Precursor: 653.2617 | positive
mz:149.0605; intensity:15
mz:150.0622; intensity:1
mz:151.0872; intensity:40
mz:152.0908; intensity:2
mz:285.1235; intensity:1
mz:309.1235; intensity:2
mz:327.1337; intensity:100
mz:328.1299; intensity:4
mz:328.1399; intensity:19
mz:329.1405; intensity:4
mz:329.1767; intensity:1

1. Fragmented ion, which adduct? [2M+H]+
2. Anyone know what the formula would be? C18H18N2O4
3. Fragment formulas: 327.1337 C18H19N2O4+; 151.0872 C8H11N2O+; 149.0605 C9H9O2+
4. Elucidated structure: CC(=O)Nc1cccc(NC(=O)Cc2ccc3c(c2)OCCO3)c1
5. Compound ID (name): 2-(2,3-dihydro-1,4-benzodioxin-6-yl)-N-(3-acetamidophenyl)acetamide
6. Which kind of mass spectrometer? Bruker timsTOF Pro 2
7. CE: 40 eV
8. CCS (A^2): 245.7
